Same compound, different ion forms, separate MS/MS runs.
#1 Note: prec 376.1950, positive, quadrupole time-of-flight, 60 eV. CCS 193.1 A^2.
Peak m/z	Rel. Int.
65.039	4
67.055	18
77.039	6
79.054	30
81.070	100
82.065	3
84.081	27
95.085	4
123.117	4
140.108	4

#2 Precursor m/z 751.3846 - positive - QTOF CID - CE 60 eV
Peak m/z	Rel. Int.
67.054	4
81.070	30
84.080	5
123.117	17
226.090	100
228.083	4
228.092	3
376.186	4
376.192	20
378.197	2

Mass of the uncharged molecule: 375.1877 from 376.1950 as [M+H]+, 375.1887 from 751.3846 as [2M+H]+.
{"formula": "C21H29NO3S", "fragments": "from the [2M+H]+ precursor, 226.090 C11H16NO2S+, 123.117 C9H15+, 84.080 C5H10N+, 81.070 C6H9+, 67.054 C5H7+", "smiles": "O=C(C1CCC2(CCC2)CC1)N1CCC(S(=O)(=O)c2ccccc2)CC1"}
